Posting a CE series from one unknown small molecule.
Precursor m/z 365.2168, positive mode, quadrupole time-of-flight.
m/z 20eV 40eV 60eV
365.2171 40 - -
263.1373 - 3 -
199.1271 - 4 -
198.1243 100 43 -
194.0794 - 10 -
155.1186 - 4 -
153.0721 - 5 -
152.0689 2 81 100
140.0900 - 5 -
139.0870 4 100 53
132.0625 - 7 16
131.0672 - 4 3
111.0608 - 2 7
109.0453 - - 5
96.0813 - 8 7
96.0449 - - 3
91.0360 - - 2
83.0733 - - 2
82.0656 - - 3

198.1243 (C9H16N3O2+) dominates at low energy and 152.0689 (C6H9F3N+) at high energy.
ADDUCT: [M+H]+
FORMULA: C16H27F3N4O2
SMILES: C1(C)(C)C(C(F)(F)F)CCN1C(=O)NC1CCN(CC(=O)NC)CC1
